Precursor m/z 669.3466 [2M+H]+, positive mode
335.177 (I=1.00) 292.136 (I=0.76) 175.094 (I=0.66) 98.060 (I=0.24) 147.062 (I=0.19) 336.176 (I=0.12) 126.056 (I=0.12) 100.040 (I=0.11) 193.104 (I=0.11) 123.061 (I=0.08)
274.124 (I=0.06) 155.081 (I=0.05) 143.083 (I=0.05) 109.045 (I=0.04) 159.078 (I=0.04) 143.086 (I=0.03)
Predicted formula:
C18H23FN2O3
Which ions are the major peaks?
274.124 C16H17FNO2+; 155.081 C7H11N2O2+; 143.086 C11H11+; 143.083 C6H11N2O2+; 123.061 C8H8F+; 109.045 C7H6F+; 100.040 C4H6NO2+; 98.060 C5H8NO+
Any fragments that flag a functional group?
109.045 = fluorobenzyl
Key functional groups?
amide, lactam, benzene ring, aryl fluoride
Assigned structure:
C(NC(=O)C1CC(=O)N(C)C1)C1(c2cccc(F)c2)CCOCC1
Instrument:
Bruker timsTOF Pro 2
Collision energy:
60 eV
CCS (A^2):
252.8
